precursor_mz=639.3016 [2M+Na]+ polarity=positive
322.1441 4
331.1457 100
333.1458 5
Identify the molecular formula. C16H24N2O2S
MS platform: Bruker timsTOF Pro 2
Collision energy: 40 eV
Collision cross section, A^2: 260.2
